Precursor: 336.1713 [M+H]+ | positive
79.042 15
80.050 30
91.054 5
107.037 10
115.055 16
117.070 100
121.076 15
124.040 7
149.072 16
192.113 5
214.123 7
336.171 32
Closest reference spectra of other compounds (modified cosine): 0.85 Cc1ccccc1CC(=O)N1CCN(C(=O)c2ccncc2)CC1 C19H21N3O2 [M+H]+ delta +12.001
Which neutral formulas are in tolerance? C12H23ClFN7O (+1.1 ppm), C20H21N3O2 (+1.9 ppm), C12H25N5O4S (+3.9 ppm), C13H18FN9O (+6.5 ppm); 36 CHNOPSFCl formulas within 10 ppm
Top-ranked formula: C20H21N3O2
Product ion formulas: 149.072 C8H9N2O+, 117.070 C9H9+, 115.055 C9H7+, 80.050 C5H6N+, 79.042 C5H5N+
Identify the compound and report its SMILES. C1CN(C(=O)C2(c3ccccc3)CC2)CCN1C(=O)c1ccncc1
MS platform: Bruker timsTOF Pro 2
Energy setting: 40 eV
CCS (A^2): 183.2
